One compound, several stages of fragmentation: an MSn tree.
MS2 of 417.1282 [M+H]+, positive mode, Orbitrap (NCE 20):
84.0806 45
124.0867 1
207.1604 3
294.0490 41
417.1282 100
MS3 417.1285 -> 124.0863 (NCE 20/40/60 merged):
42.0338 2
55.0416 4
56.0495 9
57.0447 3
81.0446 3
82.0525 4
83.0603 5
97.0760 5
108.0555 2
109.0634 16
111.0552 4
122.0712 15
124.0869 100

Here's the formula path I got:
C20H26BrN4O+ -(C14H16BrNO)-> C6H10N3+
1. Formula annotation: C20H25BrN4O
2. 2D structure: Cc1cnc(N(C)C2CCCN(C(=O)CCc3ccccc3Br)C2)nc1
3. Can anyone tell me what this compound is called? 3-(2-bromophenyl)-1-{3-[methyl(5-methylpyrimidin-2-yl)amino]piperidin-1-yl}propan-1-one
